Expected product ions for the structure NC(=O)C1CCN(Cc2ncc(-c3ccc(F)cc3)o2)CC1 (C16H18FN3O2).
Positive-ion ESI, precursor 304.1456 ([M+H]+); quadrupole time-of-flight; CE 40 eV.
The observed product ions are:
ions = [(176.050,201,"C10H7FNO+"),(141.103,1000,"C7H13N2O+"),(124.076,36),(121.045,656),(112.077,96,"C6H10NO+"),(101.040,27),(98.061,223,"C5H8NO+"),(96.081,136,"C6H10N+"),(84.080,24,"C5H10N+")]
Ion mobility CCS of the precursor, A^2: 174.7
